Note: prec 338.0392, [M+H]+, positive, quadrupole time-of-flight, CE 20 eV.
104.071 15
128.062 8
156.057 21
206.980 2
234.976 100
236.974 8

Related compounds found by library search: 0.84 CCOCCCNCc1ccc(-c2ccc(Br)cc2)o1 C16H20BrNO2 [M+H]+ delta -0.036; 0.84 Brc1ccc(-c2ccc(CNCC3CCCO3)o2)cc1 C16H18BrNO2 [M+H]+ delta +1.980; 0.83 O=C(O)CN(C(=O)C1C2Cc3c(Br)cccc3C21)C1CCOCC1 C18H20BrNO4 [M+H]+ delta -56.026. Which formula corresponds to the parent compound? C15H16BrNO3. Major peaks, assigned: 234.976 C11H8BrO+; 156.057 C11H8O+; 128.062 C10H8+; 104.071 C4H10NO2+. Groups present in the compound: carboxylic acid, amide, benzene ring, aryl bromide. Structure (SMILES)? C1(C(=O)N(C)C(C)C(=O)O)C2Cc3ccc(Br)cc3C21.
